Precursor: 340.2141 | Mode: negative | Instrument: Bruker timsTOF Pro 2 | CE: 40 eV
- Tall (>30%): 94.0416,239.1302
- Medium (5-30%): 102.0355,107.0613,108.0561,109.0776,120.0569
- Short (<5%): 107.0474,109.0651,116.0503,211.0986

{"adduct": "[M-H]-", "candidate_formulas": "C19H27N5O (-0.5 ppm), C13H32ClN5O3 (+5.9 ppm), C18H32ClN3O (-5.9 ppm), C13H29F2N5O3 (-7.2 ppm); 18 CHNOPSFCl formulas within 10 ppm", "formula": "C19H27N5O", "fragments": "239.1302 C14H15N4-, 120.0569 C6H6N3-, 94.0416 C4H4N3-", "smiles": "CCN(CC)C(=O)C(c1ccccc1)N1CCC(c2nnc[nH]2)CC1"}
